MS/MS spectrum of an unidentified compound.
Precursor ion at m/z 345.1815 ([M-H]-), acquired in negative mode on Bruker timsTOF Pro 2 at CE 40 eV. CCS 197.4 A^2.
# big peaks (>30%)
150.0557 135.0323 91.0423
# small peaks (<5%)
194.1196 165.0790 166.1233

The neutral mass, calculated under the [M-H]- assumption, is 345.1815 + 1.0073 = 346.1888 Da.
Candidates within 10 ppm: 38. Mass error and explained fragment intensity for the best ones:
C14H27ClN6O2 +1.1 ppm, 100%
C19H26N2O4 -1.4 ppm, 100%
C15H22N8O2 +6.4 ppm, 100%
No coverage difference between C19H26N2O4 and C15H22N8O2 was observed; formula = C19H26N2O4 (-1.4 ppm, RDBE 8).
Diagnostic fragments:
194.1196 C11H16NO2-, loss of C8H9NO2
150.0557 C8H8NO2-, loss of C11H17NO2
135.0323 C7H5NO2-, loss of C12H20NO2
91.0423 C6H5N-, loss of C13H20NO4
Which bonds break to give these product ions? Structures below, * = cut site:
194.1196 *C(=O)C1(CC(=O)NC(C)C)CCCC1
150.0557 *Nc1cccc(C(=O)OC)c1
135.0323 *Nc1cccc(C(=O)O*)c1
91.0423 *Nc1cccc(*)c1
Structure: CC(C)NC(=O)CC1(C(=O)Nc2cccc(C(=O)OC)c2)CCCC1 (C19H26N2O4).
